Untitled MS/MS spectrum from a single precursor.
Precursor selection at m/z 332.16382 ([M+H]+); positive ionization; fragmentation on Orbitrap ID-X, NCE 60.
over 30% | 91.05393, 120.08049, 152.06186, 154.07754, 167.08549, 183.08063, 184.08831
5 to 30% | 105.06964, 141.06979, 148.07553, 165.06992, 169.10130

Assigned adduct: [M+H]+. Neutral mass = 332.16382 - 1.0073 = 331.1565 Da.
Of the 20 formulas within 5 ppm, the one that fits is C22H21NO2 (-2.1 ppm, RDBE 13).
Formulas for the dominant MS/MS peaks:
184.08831 C13H12O+, loss of C9H10NO
183.08063 C13H11O+, loss of C9H11NO
167.08549 C13H11+, loss of C9H11NO2
154.07754 C12H10+, loss of C10H12NO2
152.06186 C12H8+, loss of C10H14NO2
120.08049 C8H10N+, loss of C14H12O2
91.05393 C7H7+, loss of C15H15NO2
Bond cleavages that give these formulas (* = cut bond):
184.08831 *Oc1ccc(-c2ccc(C)cc2)cc1
183.08063 *Oc1ccc(-c2ccc(C)cc2)cc1
167.08549 *c1ccc(-c2ccc(C)cc2)cc1
154.07754 *c1ccc(-c2ccc(*)cc2)cc1
Final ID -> Cc1ccc(-c2ccc(OCC(=O)Nc3cccc(C)c3)cc2)cc1 | C22H21NO2
A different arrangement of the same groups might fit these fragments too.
